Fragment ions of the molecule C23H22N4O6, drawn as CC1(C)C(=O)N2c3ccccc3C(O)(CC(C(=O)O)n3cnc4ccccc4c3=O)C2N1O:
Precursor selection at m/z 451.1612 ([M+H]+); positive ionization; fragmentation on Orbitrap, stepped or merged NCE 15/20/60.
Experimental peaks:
129.070[31]
156.081[36]
182.084[10]
185.108[17]
197.107[100]
225.102[46]
371.150[43]
373.045[28]
